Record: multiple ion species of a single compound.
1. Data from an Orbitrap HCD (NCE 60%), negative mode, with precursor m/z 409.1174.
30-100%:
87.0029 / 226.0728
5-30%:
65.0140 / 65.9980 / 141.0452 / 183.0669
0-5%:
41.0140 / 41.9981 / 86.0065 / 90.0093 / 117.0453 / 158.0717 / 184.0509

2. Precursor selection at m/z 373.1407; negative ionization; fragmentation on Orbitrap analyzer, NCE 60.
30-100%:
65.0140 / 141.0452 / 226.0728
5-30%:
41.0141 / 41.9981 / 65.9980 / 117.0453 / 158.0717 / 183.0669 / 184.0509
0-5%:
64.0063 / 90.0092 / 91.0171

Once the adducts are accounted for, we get 374.1480 from 409.1174 as [M+Cl]-; 374.1480 from 373.1407 as [M-H]-.
Formula: C20H18N6O2
Fragments: from the [M+Cl]- precursor, 226.0728 C11H8N5O-, 183.0669 C10H7N4-, 65.9980 C3NO-, 65.0140 C3HN2-
Smiles: NC(=O)CC(Nc1nc2c(cnn2-c2ccccc2)c(=O)[nH]1)c1ccccc1
